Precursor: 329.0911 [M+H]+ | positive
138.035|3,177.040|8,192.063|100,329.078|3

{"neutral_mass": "328.0835", "formula": "C15H12F4N2O2", "smiles": "COc1ccc(C(F)(F)F)cc1NC(=O)Nc1ccccc1F", "instrument": "Orbitrap ID-X", "collision_energy": "30% (normalized)"}
